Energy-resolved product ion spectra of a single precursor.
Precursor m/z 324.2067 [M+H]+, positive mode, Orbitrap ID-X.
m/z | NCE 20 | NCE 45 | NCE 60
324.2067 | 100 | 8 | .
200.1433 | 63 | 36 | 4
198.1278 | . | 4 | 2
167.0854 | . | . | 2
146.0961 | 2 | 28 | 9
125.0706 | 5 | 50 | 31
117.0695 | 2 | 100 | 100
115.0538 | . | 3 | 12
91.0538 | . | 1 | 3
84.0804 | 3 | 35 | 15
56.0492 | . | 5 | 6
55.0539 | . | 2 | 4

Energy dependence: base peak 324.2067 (C20H26N3O+) at low CE -> 117.0695 (C9H9+) at high CE.
FRAGMENTS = 200.1433 C14H18N+, 146.0961 C10H12N+, 125.0706 C6H9N2O+, 117.0695 C9H9+, 115.0538 C9H7+, 84.0804 C5H10N+
FORMULA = C20H25N3O
SMILES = CCc1cnc(OC2CCN(C3Cc4ccccc4C3)CC2)nc1
